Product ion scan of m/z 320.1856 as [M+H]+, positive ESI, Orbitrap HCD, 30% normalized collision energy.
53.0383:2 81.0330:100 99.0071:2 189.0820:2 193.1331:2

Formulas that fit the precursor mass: C18H25NO4 (-0.1 ppm), C8H23F2N7O4 (+1.1 ppm), C15H26FNO5 (-3.7 ppm), C19H21N5 (-4.3 ppm), C11H22FN7O3 (+4.7 ppm); 12 CHNOPSFCl formulas within 5 ppm. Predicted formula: C18H25NO4. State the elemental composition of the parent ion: C18H26NO4+. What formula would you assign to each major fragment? 81.0330 C5H5O+. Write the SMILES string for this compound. CCCOC(=O)C1C2C=CC3(CN(C4CCCCC4)C(=O)C13)O2.
